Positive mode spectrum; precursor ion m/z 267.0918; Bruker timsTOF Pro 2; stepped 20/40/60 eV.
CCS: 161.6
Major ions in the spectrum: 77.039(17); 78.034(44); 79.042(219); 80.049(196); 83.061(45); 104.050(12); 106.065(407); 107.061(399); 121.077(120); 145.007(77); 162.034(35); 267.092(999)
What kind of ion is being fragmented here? [M+H]+. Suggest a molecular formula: C11H14N4O2S. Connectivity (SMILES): CC(NS(=O)(=O)c1cnn(C)c1)c1cccnc1.
